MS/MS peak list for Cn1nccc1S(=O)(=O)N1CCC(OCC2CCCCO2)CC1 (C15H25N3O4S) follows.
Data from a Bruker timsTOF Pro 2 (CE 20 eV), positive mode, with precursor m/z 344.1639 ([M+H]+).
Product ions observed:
30-100%: 228.081 174.034. 5-30%: 344.165 145.007.
